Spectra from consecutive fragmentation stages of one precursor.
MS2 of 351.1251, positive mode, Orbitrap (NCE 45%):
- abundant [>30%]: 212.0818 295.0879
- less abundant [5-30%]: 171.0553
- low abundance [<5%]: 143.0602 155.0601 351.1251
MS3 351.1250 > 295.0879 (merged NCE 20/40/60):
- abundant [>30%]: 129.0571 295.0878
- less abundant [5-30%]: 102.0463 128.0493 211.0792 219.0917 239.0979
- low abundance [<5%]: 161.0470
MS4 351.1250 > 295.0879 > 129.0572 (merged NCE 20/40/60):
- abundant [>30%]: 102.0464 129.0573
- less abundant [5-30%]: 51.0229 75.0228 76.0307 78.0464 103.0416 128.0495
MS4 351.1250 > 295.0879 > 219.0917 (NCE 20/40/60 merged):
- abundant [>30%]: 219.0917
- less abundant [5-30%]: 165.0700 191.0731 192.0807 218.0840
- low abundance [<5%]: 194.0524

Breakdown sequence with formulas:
C19H16FN4O2+ -(C2H4N2)-> C17H12FN2O2+ -(C8H5FNO2)-> C9H7N+
C19H16FN4O2+ -(C2H4N2)-> C17H12FN2O2+ -(C2HFO2)-> C15H11N2+
Question: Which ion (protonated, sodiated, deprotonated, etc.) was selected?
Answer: [M+H]+
Question: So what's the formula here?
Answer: C19H15FN4O2
Question: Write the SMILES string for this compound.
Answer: Cc1nnc(-c2ccc3ccn(CC(=O)Nc4ccccc4F)c3c2)o1
